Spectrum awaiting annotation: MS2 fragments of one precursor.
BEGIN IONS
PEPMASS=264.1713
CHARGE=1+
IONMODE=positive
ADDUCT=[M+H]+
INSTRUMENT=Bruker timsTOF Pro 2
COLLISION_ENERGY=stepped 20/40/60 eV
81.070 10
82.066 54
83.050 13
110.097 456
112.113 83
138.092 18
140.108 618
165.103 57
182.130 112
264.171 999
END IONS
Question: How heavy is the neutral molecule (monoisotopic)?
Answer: 263.1634
Question: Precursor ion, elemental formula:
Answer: C14H22N3O2+
Question: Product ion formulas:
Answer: 182.130 C9H16N3O+, 165.103 C9H13N2O+, 140.108 C8H14NO+, 112.113 C7H14N+, 110.097 C7H12N+
Question: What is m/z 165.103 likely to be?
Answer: C9H13N2O+
Question: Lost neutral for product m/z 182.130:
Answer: C5H6O
Question: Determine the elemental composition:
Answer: C14H21N3O2
Question: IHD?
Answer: 6
Question: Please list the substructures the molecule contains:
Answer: tertiary amine, piperidine, morpholine
Question: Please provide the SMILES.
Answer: CC1CC1c1nc(C2CN3CCCCC3CO2)no1
